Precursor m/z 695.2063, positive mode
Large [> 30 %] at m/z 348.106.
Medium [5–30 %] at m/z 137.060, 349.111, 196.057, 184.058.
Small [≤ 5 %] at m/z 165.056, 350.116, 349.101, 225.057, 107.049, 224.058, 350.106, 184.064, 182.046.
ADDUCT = [2M+H]+
FORMULA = C15H16F3NO5
FRAGMENTS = 196.057 C7H9F3NO2+, 184.058 C6H9F3NO2+, 137.060 C8H9O2+
RDBE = 7
SMILES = COc1cccc(OCC(=O)N2CCC(C(=O)O)(C(F)(F)F)C2)c1
INSTRUMENT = Bruker timsTOF Pro 2
COLLISION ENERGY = stepped 20/40/60 eV
CCS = 242.3
